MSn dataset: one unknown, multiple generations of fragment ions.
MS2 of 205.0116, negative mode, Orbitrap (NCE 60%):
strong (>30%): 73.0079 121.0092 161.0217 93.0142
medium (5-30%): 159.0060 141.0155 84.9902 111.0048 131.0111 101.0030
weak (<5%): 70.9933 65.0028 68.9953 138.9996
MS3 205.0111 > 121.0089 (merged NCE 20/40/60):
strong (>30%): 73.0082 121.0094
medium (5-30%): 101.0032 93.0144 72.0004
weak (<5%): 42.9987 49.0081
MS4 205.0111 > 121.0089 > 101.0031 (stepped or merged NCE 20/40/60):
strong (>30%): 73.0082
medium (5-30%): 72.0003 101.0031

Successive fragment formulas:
C8H4F3O3- -(CH2F2O2)-> C7H2FO- -(FH)-> C7HO-
Q: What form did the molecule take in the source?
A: [M-H]-
Q: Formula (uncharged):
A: C8H5F3O3
Q: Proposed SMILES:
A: O=C(O)c1cc(O)cc(C(F)(F)F)c1
